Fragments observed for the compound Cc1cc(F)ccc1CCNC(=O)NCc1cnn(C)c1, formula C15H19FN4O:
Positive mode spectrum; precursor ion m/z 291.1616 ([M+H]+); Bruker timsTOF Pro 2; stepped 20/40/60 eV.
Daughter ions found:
Strong (above 30% of base peak):
83.061 [C4H7N2+] / 95.061 [C5H7N2+] / 291.163 [C15H20FN4O+]
Medium (5-30%):
137.077 [C9H10F+] / 138.067 [C6H8N3O+]
Weak (below 5%):
115.055 [C9H7+]
